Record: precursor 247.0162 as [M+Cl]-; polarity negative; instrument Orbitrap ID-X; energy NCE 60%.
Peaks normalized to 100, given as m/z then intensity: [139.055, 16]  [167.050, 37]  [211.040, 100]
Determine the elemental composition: C13H8O3
Molecule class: Coumarins and derivatives
Identify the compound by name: urolithin B
Proposed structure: O=c1oc2cc(O)ccc2c2ccccc12
Known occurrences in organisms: Punica granatum
